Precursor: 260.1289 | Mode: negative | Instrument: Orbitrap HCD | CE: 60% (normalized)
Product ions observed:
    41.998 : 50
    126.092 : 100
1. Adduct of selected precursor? [M-H]-
2. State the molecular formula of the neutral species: C15H19NO3
3. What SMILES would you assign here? O=C(CCC1CCC1)NCc1ccc(C(=O)O)cc1
